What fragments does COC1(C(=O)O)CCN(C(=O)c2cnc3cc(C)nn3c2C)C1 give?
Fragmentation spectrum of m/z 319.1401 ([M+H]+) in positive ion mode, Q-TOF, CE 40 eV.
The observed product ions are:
+++ (over 30%): 146.072 174.067. ++ (5 to 30%): 100.076 105.045 119.061 176.083. + (up to 5%): 110.072 146.082.
